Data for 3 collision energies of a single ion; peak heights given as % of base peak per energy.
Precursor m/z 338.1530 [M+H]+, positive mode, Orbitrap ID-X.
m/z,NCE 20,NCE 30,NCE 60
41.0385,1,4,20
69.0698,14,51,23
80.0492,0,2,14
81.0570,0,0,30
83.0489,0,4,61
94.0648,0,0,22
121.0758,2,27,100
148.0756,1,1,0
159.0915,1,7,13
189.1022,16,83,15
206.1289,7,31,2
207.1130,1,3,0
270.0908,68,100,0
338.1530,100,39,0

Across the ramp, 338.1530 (C16H24N3O3S+) is the base peak at the low end and 121.0758 (C7H9N2+) at the high end.
Formula: C16H23N3O3S
Smiles: CC1CC(NS(=O)(=O)c2cccc(N3CC4COCC4C3)n2)C1
